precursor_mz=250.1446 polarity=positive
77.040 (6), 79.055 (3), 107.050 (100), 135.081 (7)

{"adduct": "[M+H]+", "formula": "C14H19NO3", "precursor_ion": "C14H20NO3+", "fragments": "135.081 C9H11O+; 107.050 C7H7O+; 77.040 C6H5+", "diagnostic_ions": "107.050 = hydroxybenzyl; 77.040 = phenyl", "smiles": "CC(Cc1ccc(O)cc1)NC(=O)C1CCOC1", "name": "N-[1-(4-hydroxyphenyl)propan-2-yl]oxolane-3-carboxamide", "instrument": "Bruker timsTOF Pro 2", "collision_energy": "40 eV", "ccs": "156.2"}
